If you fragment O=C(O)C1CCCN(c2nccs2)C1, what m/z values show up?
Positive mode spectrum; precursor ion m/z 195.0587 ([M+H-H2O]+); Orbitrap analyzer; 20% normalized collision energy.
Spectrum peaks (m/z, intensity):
INTENSE (>30%):
195.0588
MODERATE (5-30%):
61.0104, 94.0649, 102.0005, 177.0481
FAINT (<5%):
45.0333, 167.0635
